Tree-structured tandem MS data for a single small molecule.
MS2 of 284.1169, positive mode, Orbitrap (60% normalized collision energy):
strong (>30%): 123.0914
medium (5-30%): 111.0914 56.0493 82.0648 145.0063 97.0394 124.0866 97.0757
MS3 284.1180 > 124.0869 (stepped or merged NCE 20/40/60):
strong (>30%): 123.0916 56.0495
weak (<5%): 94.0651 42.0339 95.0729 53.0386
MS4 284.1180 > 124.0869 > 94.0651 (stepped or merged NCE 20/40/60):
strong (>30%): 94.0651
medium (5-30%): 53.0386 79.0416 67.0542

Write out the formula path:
C11H18N5O2S+ -(C5H8N2O2S)-> C6H10N3+ -(H2N2)-> C6H8N+
{"adduct": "[M+H]+", "formula": "C11H17N5O2S", "smiles": "Cc1nn(C)c(C)c1CNS(=O)(=O)c1ccnn1C"}
